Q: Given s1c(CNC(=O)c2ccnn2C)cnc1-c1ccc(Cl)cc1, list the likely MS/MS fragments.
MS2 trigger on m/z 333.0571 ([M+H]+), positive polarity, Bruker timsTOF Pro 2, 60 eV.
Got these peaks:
strong (>30%): 195.9989 [C9H7ClNS+] 154.9721 138.0109 109.0402 [C5H5N2O+]
medium (5-30%): 209.0061 207.9988 [C10H7ClNS+] 174.0374 [C10H8NS+] 164.0264 120.0032 111.0002 [C6H4Cl+] 70.9958
weak (<5%): 251.0050 [C11H8ClN2OS+] 161.0296 [C9H7NS+] 102.0341 83.0614 [C4H7N2+]
